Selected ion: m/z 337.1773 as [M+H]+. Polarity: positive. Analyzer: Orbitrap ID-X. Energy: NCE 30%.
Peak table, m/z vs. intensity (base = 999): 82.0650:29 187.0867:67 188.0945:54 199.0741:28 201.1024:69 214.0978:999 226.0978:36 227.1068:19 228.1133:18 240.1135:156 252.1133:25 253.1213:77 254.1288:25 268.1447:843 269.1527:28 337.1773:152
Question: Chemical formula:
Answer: C18H20N6O
Question: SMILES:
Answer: COc1ccccc1-c1ccc(N2CCC(n3ccnn3)CC2)nn1
